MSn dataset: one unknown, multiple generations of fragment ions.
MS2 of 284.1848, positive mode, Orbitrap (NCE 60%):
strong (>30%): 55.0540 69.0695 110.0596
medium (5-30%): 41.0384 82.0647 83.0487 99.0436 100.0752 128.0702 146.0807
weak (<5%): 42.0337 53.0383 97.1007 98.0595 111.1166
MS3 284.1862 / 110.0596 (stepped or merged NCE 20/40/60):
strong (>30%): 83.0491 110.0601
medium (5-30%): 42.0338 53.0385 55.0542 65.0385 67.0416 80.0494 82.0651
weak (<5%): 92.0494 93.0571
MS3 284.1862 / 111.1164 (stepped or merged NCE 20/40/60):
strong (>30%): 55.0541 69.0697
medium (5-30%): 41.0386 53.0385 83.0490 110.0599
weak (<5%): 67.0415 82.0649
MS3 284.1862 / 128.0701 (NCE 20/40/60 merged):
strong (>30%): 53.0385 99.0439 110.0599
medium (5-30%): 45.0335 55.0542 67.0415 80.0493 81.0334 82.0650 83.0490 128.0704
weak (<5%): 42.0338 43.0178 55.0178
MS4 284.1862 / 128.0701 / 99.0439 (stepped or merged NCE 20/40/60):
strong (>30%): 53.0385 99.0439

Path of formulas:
C15H26NO4+, minus C9H18O3 gives C6H8NO+
C15H26NO4+, minus C7H11NO4 gives C8H15+
C15H26NO4+, minus C9H16O2 gives C6H10NO2+, minus CH3N gives C5H7O2+
By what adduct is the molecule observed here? [M+H]+. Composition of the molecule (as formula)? C15H25NO4. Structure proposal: C1CCCCC(CC(=O)N2CCC(O)(C(=O)O)CC2)C1.
